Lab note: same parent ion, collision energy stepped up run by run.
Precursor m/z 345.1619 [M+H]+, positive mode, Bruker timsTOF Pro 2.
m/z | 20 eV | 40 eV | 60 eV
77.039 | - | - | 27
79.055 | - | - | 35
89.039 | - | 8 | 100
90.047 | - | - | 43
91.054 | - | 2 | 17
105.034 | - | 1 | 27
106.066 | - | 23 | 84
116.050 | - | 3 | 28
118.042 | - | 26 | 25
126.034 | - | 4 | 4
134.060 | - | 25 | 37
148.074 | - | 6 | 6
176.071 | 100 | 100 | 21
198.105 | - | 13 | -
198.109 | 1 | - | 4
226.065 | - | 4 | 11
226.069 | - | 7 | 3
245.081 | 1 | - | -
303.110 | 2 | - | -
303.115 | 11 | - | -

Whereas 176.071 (C10H10NO2+) is the most intense fragment under gentle conditions, 89.039 (C7H5+) prevails under harsh ones.
- Predicted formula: C19H21FN2O3
- Give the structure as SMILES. CC(=O)NCc1ccc(C(=O)Nc2cc(F)ccc2OC(C)C)cc1
